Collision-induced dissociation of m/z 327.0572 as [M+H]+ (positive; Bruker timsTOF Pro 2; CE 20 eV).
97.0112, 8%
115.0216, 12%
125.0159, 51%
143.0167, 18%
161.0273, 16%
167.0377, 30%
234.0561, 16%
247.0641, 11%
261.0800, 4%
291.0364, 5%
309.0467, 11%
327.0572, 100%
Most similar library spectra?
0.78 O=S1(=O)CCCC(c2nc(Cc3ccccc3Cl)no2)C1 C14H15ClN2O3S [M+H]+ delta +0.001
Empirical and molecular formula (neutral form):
C14H15ClN2O3S
What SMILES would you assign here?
O=S1(=O)CCCC1Cc1nc(Cc2ccccc2Cl)no1
